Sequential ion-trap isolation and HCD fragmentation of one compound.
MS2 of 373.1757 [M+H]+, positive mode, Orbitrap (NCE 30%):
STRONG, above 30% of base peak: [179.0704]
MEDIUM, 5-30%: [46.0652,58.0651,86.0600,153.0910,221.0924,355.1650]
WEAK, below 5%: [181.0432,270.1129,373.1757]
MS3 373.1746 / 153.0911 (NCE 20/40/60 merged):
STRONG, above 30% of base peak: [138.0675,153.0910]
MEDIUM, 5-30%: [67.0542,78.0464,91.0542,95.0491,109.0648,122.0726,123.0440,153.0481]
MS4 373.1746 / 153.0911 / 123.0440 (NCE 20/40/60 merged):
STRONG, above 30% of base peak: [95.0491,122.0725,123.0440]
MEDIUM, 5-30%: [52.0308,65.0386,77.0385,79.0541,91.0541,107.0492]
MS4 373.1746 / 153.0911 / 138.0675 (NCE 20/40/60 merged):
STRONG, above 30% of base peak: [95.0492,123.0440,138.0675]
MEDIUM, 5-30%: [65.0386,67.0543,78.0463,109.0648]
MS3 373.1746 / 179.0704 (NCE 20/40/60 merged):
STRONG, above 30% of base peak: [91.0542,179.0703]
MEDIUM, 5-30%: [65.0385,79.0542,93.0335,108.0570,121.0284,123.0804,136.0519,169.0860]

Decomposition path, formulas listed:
C20H25N2O5+, minus C11H12N2O3 gives C9H13O2+, minus C2H6 gives C7H7O2+
C20H25N2O5+, minus C11H12N2O3 gives C9H13O2+, minus CH3 gives C8H10O2+
C20H25N2O5+, minus C10H14N2O2 gives C10H11O3+
{"formula": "C20H24N2O5", "smiles": "COc1cc(C(=O)Nc2cccc(OCC(=O)N(C)C)c2)cc(OC)c1C"}
